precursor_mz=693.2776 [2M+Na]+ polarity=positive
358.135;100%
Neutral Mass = 335.1445
Formula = C17H19F2N3O2
Rdbe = 9
Instrument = Bruker timsTOF Pro 2
Collision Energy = 60 eV
Ccs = 239.9
